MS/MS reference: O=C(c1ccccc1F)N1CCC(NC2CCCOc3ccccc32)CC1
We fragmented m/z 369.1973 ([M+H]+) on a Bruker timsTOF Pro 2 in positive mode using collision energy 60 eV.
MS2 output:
m/z 123.0245 <100> C7H4FO+; 91.0547 <83> C7H7+; 147.0813 <50>; 107.0497 <47>; 132.0576 <31>; 119.0861 <26>; 95.0294 <10> C6H4F+; 128.0624 <7> C10H8+; 129.0704 <6> C10H9+; 77.0389 <6> C6H5+; 131.0498 <6>; 117.0704 <5> C9H9+.
Ion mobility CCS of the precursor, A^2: 183.5
